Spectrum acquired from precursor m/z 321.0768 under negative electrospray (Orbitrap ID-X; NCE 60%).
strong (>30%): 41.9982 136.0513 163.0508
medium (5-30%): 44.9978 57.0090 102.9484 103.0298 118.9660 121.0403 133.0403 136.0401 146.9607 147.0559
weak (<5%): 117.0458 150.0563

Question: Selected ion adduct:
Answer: [M+Cl]-
Question: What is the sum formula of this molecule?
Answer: C14H14N4O3
Question: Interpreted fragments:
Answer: 150.0563 C8H8NO2-, 136.0401 C7H6NO2-, 117.0458 C7H5N2-, 103.0298 C6H3N2-, 41.9982 CNO-
Question: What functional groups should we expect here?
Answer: amide; alcohol; pyridine
Question: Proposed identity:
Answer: Pyridoxal isonicotinoyl hydrazone
Question: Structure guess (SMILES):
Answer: Cc1ncc(CO)c(C=NNC(=O)c2ccncc2)c1O
